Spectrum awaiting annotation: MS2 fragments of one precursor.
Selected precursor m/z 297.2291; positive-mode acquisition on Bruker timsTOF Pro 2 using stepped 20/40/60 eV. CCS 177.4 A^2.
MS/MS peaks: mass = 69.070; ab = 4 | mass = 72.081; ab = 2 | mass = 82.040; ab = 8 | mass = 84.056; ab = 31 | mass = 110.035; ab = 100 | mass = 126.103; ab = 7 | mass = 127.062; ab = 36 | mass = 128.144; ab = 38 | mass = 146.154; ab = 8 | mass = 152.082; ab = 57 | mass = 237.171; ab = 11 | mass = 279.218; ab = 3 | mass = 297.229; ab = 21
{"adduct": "[M+H]+", "formula": "C15H28N4O2", "smiles": "CCCC(O)(CCC)CNC(=O)Nc1ccnn1C(C)C"}
